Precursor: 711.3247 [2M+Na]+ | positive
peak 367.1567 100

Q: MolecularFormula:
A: C18H24N4OS
Q: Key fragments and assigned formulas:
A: 367.1567 C18H24N4NaOS+
Q: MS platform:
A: Bruker timsTOF Pro 2
Q: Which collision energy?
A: 20 eV
Q: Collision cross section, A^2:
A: 278.9
